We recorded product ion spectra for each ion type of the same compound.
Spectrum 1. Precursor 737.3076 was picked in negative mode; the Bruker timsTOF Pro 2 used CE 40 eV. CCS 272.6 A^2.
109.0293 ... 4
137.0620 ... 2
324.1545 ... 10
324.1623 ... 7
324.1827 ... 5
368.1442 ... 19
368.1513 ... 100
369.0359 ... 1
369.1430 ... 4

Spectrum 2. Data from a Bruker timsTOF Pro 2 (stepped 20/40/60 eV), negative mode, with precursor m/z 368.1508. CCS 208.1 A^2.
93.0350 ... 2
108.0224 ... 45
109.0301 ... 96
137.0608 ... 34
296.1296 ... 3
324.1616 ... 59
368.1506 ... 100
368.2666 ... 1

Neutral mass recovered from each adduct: 369.1574 from 737.3076 as [2M-H]-; 369.1581 from 368.1508 as [M-H]-.
1. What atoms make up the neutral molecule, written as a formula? C21H23NO5
2. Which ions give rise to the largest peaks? from the [2M-H]- precursor, 368.1513 C21H22NO5-, 324.1623 C20H22NO3-, 109.0293 C6H5O2-
3. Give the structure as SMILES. CCOc1ccccc1OC1CCN(C(=O)c2ccc(C(=O)O)cc2)CC1
